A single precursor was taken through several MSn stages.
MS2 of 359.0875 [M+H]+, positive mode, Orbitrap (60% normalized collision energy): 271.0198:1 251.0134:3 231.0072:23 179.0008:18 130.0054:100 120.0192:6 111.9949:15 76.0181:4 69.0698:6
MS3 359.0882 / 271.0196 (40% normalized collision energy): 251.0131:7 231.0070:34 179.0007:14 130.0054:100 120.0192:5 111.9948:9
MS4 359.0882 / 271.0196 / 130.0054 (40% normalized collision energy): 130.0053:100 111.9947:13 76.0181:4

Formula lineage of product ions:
C15H15ClF3N4O+, minus C5H9F gives C10H6ClF2N4O+
Which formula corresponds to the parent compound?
C15H14ClF3N4O
Best-matching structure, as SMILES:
O=C(NC1CCCC1)c1cnn(-c2ncccc2Cl)c1C(F)(F)F
